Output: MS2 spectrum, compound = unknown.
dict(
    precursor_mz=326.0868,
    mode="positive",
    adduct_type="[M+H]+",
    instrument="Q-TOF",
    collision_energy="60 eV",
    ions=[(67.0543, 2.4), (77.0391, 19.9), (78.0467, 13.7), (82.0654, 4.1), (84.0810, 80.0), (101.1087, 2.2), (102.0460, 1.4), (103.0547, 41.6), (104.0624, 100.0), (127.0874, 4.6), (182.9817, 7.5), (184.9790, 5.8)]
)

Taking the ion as [M+H]+, the neutral mass is 326.0868 - 1.0073 = 325.0795 Da.
Allowing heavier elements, C14H20BrN3O fits at +1.7 ppm (RDBE 6).
Assign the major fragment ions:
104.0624 C8H8+, loss of C6H13BrN3O
103.0547 C8H7+, loss of C6H14BrN3O
84.0810 C5H10N+, loss of C9H11BrN2O; tetrahydropyridinium (piperidine type)
78.0467 C6H6+, loss of C8H15BrN3O
77.0391 C6H5+, loss of C8H16BrN3O; phenyl
Interpreted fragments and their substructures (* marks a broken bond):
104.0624 *c1ccccc1C(*)C
103.0547 *c1ccccc1C(*)C
84.0810 *C1CCNCC1
78.0467 *c1ccccc1*
The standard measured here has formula C14H20BrN3O and structure CC(NC(=O)NC1CCNCC1)c1ccccc1Br.
